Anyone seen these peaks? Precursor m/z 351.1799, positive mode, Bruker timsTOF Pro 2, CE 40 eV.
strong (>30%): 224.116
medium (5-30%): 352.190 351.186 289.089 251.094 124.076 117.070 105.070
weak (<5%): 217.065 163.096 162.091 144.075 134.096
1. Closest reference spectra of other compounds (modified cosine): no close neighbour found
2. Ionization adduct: [M+Na]+
3. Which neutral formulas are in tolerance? C9H26FN8O2P (+2.0 ppm), C18H24N4O2 (+2.3 ppm), C16H29N2O3P (-2.7 ppm), C18H32OS2 (+3.7 ppm), C13H30FN2O4P (-6.2 ppm); 30 CHNOPSFCl formulas within 10 ppm
4. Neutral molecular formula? C18H24N4O2
5. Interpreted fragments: 251.094 C14H11N4O+; 224.116 C12H15N3Na+; 163.096 C6H12N4Na+; 105.070 C8H9+
6. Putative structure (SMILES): Cc1cc(C)cc(-n2nc(NC(=O)NCC3CCCO3)cc2C)c1
7. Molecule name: 3-[1-(3,5-dimethylphenyl)-5-methyl-1H-pyrazol-3-yl]-1-[(oxolan-2-yl)methyl]urea
